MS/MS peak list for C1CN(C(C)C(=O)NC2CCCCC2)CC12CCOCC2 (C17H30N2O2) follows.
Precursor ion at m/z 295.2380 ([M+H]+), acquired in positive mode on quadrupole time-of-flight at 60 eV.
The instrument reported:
{"mz": [67.0545,72.0810,77.0386,79.0543,81.0700,91.0543,93.0700,95.0858,97.0647,110.0965,124.1127,168.1390], "i": [6,4,4,10,8,6,4,9,4,3,3,100], "ion": ["C5H7+","C4H10N+","C6H5+","C6H7+","C6H9+","C7H7+","C7H9+","C7H11+","C6H9O+","C7H12N+","C8H14N+","C10H18NO+"]}
Collision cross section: 179.4
